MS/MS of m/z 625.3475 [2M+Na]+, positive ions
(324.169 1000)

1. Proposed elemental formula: C17H23N3O2
2. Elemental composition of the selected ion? C34H46N6NaO4+
3. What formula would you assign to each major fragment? 324.169 C17H23N3NaO2+
4. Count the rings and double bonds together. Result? 8
5. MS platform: Bruker timsTOF Pro 2
6. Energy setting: 60 eV
7. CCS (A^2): 283.7
